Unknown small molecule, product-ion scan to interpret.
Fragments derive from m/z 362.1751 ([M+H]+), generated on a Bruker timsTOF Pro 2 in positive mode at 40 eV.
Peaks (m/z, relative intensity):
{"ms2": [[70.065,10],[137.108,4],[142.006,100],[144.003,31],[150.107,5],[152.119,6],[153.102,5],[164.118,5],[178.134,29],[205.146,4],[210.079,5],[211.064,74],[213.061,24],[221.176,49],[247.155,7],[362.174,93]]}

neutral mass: 361.1669
formula: C18H24ClN5O
groups: amide, aniline nitrogen, piperazine, pyrimidine, aryl chloride
smiles: Cc1cc(N2CCN(C(=O)c3cc(Cl)cn3C)CC2)nc(C(C)C)n1
